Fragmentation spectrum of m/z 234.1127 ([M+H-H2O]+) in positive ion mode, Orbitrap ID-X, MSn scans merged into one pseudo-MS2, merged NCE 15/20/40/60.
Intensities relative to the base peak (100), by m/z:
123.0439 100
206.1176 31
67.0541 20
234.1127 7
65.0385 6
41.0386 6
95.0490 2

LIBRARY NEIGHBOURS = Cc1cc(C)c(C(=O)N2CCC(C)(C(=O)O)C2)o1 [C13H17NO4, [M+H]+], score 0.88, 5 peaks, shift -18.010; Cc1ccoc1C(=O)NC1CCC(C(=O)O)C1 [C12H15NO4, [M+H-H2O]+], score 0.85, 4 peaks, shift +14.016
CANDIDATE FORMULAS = C13H17NO4 (+0.9 ppm), C11H19F2NOS (+1.8 ppm), C10H18FNO5 (-3.6 ppm), C8H18ClN5O2 (+4.3 ppm), C14H13N5 (-4.4 ppm)
FORMULA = C13H17NO4
FRAGMENTS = 206.1176 C12H16NO2+, 123.0439 C7H7O2+, 67.0541 C5H7+
SMILES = Cc1cc(C)c(C(=O)N2CCCCC2C(=O)O)o1
